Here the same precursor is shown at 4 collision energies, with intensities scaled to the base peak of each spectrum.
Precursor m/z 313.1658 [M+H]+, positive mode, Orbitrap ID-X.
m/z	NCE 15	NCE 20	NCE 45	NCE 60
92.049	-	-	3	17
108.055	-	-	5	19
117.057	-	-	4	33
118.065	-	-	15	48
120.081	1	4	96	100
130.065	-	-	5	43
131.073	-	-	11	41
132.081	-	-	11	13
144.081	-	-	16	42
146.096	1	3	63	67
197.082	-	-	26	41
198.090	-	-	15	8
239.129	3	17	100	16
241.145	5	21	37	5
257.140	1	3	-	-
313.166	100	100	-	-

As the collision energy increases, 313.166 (C17H21N4O2+) gives way to 120.081 (C8H10N+) as the dominant ion.
Assign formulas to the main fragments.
241.145 C14H17N4+, 239.129 C14H15N4+, 198.090 C11H10N4+, 197.082 C11H9N4+, 146.096 C10H12N+, 144.081 C10H10N+, 132.081 C9H10N+, 131.073 C9H9N+
Formula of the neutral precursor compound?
C17H20N4O2
Output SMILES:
CCOC(=O)c1nccc(N2CCCC(c3ccncc3)C2)n1
